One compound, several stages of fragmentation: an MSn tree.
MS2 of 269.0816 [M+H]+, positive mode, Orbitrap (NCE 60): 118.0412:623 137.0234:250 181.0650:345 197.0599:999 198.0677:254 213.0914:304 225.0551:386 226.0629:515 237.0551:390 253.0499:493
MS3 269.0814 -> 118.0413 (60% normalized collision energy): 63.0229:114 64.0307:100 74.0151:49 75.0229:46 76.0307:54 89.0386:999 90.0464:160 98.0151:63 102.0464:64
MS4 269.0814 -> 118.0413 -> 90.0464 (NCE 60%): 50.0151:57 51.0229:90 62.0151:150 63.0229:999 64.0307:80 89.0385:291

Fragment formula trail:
C16H13O4+ -(C8H7O3)-> C8H6O+ -(CO)-> C7H6+
Q: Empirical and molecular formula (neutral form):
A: C16H12O4
Q: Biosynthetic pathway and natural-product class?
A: Shikimates and Phenylpropanoids; Isoflavonoids
Q: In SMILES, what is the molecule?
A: COc1ccc(-c2coc3cc(O)ccc3c2=O)cc1
Q: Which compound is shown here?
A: formononetin
